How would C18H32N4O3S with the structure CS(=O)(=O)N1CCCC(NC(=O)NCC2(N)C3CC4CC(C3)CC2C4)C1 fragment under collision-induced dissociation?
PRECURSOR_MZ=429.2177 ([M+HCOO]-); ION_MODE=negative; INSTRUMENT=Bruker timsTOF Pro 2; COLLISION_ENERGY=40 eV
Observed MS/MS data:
78.9847 | 0.04 / 93.9958 | 0.02 / 131.0819 | 0.02 / 177.0698 | 1.00 / 205.1333 | 0.06 / 383.2118 | 0.97
CCS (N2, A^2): 202.3
